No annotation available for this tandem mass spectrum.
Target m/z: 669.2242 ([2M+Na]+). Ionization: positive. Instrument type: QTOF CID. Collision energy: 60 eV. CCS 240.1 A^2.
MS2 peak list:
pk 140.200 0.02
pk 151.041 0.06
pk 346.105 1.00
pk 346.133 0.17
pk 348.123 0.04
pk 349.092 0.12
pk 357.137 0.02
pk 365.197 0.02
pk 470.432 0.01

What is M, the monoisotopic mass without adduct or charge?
323.1169
Provide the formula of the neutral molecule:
C16H18FNO5
RDBE:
8
Substructure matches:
amide, alcohol, benzene ring, aryl fluoride
Annotation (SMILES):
O=C(NC1CCOc2c(F)cccc21)C1=CC(O)C(O)C(O)C1
